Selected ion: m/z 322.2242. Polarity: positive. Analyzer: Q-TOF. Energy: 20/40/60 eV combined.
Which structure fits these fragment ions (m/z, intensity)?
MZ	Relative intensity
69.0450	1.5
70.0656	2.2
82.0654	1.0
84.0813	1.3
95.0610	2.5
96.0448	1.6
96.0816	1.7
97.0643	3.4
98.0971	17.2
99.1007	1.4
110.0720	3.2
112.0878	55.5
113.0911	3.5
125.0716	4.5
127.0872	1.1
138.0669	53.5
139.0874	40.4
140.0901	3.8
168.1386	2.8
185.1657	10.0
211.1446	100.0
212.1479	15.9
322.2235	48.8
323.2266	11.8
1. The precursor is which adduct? [M+H]+
2. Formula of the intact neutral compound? C16H27N5O2
3. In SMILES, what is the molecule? Cc1cc(NC(=O)NC2CCN(CC3CCOC3)CC2)n(C)n1
